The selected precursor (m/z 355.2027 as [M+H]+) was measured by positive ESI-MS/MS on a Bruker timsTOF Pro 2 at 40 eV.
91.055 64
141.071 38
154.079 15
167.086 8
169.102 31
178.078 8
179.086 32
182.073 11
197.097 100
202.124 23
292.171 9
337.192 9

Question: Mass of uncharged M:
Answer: 354.1943
Question: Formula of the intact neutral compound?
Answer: C21H26N2O3
Question: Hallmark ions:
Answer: 91.055 = benzyl/tropylium
Question: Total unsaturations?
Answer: 10
Question: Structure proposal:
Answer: NC(=O)CC1(O)CCCN(Cc2cccc(OCc3ccccc3)c2)C1
Question: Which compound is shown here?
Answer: 2-(1-{[3-(benzyloxy)phenyl]methyl}-3-hydroxypiperidin-3-yl)acetamide
